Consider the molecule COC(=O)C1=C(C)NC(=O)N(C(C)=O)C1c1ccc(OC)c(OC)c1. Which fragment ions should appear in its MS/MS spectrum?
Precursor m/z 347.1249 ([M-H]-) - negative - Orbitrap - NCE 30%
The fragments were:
strong (>30%): 41.9980 [CNO-] 58.0292 [C2H4NO-]
medium (5-30%): 305.1143 [C15H17N2O5-] 347.1244 [C17H19N2O6-]
weak (<5%): 177.0555 [C10H9O3-] 247.0844 [C13H13NO4-] 258.0638 262.1078 [C14H16NO4-] 273.0878 [C14H13N2O4-] 288.0871 [C15H14NO5-]
